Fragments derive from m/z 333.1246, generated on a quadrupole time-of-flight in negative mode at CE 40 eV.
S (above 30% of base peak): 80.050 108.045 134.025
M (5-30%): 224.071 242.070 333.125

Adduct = [M-H]-
Neutral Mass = 334.1317
Precursor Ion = C20H17N2O3-
Fragments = 134.025 C7H4NO2-, 108.045 C6H6NO-, 80.050 C5H6N-
Formula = C20H18N2O3
Smiles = Cc1ccc(Oc2ccc(NC(=O)c3ccn(C)c(=O)c3)cc2)cc1
